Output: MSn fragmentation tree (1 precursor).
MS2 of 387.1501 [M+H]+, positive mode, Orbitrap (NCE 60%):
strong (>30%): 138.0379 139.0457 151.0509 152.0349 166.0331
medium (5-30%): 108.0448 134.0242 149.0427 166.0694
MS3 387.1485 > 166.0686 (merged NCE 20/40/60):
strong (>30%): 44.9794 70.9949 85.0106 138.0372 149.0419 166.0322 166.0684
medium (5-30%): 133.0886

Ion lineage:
C19H23N4O3S+ -(C10H11N3O3)-> C9H12NS+
FORMULA	C19H22N4O3S
SMILES	Cc1nc(C2CCC2)sc1CC(=O)N1CC2CC1C2c1ocnc1C(N)=O
